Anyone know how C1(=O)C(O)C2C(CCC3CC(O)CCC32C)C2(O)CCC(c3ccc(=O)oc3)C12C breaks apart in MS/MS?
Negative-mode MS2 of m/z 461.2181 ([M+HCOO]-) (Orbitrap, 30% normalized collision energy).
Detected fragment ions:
415.2108:100 397.2003:15 371.2208:9 353.2097:8 277.1423:5 44.9977:87
